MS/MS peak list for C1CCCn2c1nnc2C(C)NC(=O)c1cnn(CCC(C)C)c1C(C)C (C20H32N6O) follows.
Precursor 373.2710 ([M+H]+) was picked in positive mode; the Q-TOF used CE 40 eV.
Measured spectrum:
Major [>30%]	137.072; 207.150
Moderate [5-30%]	124.088; 150.104
Minor [<5%]	119.061
